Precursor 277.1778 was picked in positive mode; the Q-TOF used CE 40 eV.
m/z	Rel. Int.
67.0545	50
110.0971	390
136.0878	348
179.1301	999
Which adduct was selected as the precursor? [M+H]+
Formula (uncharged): C13H20N6O
What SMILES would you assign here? CCc1noc(CN2CCCC(Cn3cncn3)C2)n1
